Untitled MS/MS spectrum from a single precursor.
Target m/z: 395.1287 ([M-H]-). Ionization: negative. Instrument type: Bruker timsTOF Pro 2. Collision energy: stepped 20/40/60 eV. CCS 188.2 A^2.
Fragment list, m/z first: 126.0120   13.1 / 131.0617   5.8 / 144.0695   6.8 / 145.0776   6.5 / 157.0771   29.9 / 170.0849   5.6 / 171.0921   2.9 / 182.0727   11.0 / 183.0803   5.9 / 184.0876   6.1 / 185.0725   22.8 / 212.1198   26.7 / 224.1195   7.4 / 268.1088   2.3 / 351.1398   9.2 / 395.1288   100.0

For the [M-H]- case the neutral comes to 395.1287 + 1.0073 = 396.1360 Da.
Formula: C21H21ClN4O2, +1.7 ppm, RDBE 13 (one of 161 candidates at 10 ppm).
Annotated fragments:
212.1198 C13H14N3-, loss of C8H6ClNO2
185.0725 C11H9N2O-, loss of C10H11ClN2O
182.0727 C11H8N3-, loss of C10H12ClNO2
157.0771 C10H9N2-, loss of C11H11ClN2O2
126.0120 C6H5ClN-, loss of C15H15N3O2
Annotated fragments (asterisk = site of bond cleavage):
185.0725 *C(=O)CCc1nc2c(C)cccc2[nH]1
157.0771 *CCc1nc2c(C)cccc2[nH]1
126.0120 *N(*)c1cccc(Cl)c1
Annotation: C1(=O)C(NC(=O)CCc2nc3c(C)cccc3[nH]2)CCN1c1cccc(Cl)c1, C21H21ClN4O2
